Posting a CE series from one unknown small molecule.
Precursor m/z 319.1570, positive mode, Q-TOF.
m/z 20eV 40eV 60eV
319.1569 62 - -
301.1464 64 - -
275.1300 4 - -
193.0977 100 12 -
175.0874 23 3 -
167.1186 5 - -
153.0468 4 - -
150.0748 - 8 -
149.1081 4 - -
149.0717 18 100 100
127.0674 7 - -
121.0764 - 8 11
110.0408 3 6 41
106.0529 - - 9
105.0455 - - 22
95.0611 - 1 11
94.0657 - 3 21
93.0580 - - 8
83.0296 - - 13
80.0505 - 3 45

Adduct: [M+H]+
Fragments: 301.1464 C16H18FN4O+; 193.0977 C10H13N2O2+; 121.0764 C7H9N2+; 110.0408 C6H5FN+
Formula: C16H19FN4O2
Smiles: CC1Cc2c(nn(C)c2C(=O)NCc2ncccc2F)C(C)O1
